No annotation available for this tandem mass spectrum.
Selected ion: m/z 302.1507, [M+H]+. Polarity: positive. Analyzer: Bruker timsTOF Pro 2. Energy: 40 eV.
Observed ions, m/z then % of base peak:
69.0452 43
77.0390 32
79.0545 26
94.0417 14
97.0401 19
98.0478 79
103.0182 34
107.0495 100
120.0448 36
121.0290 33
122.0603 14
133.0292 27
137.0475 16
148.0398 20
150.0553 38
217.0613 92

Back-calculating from [M+H]+, 302.1507 - 1.0073 yields a neutral mass of 301.1434 Da.
Candidates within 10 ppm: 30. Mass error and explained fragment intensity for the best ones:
C9H19N9OS +0.3 ppm, 100%
C16H19N3O3 +2.6 ppm, 100%
C11H20ClN7O +5.4 ppm, 94%
C10H20N7O2P +6.0 ppm, 100%
C9H16FN9O2 +7.7 ppm, 100%
Equal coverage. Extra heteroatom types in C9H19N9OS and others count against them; C16H19N3O3 stands (+2.6 ppm, RDBE 9).
Interpreting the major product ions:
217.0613 C11H9N2O3+, loss of C5H11N
150.0553 C8H8NO2+, loss of C8H12N2O
107.0495 C7H7O+, loss of C9H13N3O2
98.0478 C4H6N2O+, loss of C12H14NO2
69.0452 C3H5N2+, loss of C13H15NO3
Substructure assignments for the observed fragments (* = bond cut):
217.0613 *C(=O)c1ccc(OCc2nc(C)no2)cc1
150.0553 *COc1ccc(C(=O)N*)cc1
107.0495 *COc1ccc(*)cc1
98.0478 *Cc1nc(C)no1
Hit: N-cyclopentyl-4-[(3-methyl-1,2,4-oxadiazol-5-yl)methoxy]benzamide, C16H19N3O3, Cc1noc(COc2ccc(C(=O)NC3CCCC3)cc2)n1
